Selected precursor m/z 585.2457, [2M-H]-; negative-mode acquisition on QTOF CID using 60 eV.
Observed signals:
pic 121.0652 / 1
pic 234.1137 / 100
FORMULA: C15H19NO5
SMILES: c1c(C(=O)N2CCOCC2)cc(C)c(OCC(=O)O)c1C
